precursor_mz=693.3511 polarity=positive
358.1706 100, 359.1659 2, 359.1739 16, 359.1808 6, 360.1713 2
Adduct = [2M+Na]+
Formula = C18H23F2N3O
Instrument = Bruker timsTOF Pro 2
Collision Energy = 60 eV
Ccs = 249.7
